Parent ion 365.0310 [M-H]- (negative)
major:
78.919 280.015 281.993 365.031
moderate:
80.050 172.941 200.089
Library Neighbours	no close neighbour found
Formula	C16H16BrFN2O2
Precursor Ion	C16H15BrFN2O2-
Fragments	281.993 C12H10BrFNO-, 172.941 C6H3BrF-, 80.050 C5H6N-, 78.919 Br-
Diagnostic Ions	78.919 = bromide
Rdbe	9
Groups	amide, benzene ring, aryl fluoride, aryl bromide
Smiles	Cc1cc(C(=O)NC(CC2CC2)c2cc(F)cc(Br)c2)on1
Name	N-[1-(3-bromo-5-fluorophenyl)-2-cyclopropylethyl]-3-methyl-1,2-oxazole-5-carboxamide
Instrument	Bruker timsTOF Pro 2
Collision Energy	stepped 20/40/60 eV
Ccs	182.1
